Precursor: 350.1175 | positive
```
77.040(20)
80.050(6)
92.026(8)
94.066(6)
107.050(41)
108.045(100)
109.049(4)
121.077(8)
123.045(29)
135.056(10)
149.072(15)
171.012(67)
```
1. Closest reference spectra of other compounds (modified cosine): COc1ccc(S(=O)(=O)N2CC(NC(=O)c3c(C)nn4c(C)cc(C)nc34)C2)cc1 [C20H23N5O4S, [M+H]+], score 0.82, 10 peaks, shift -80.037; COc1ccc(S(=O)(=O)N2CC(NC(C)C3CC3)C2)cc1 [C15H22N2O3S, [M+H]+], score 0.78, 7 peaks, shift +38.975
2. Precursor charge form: [M+H]+
3. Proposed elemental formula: C16H19N3O4S
4. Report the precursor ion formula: C16H20N3O4S+
5. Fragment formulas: 171.012 C7H7O3S+; 149.072 C8H9N2O+; 135.056 C7H7N2O+; 121.077 C7H9N2+; 108.045 C6H6NO+; 107.050 C7H7O+; 80.050 C5H6N+; 77.040 C6H5+
6. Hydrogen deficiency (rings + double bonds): 9
7. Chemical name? N-[1-(4-methoxybenzenesulfonyl)azetidin-3-yl]-1-methyl-1H-pyrrole-2-carboxamide
8. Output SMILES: COc1ccc(S(=O)(=O)N2CC(NC(=O)c3cccn3C)C2)cc1
9. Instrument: Bruker timsTOF Pro 2
10. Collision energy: 40 eV
11. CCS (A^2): 179.3
